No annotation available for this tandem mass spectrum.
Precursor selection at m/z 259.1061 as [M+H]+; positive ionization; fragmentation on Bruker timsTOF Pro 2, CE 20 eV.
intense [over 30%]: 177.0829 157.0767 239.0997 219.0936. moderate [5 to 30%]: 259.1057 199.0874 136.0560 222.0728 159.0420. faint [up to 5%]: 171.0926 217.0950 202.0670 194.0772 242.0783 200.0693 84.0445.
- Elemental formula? C12H13F3N2O
- Suggested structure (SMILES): NC1CC(=O)N(Cc2ccccc2C(F)(F)F)C1
